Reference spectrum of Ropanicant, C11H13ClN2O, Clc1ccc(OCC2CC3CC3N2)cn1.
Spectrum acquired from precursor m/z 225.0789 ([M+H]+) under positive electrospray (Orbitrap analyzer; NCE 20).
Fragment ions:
225.079,100 = C11H14ClN2O+;96.080,31 = C6H10N+;130.005,7 = C5H5ClNO+;79.054,6 = C6H7+;67.054,5 = C5H7+;94.065,3 = C6H8N+;68.049,2 = C4H6N+
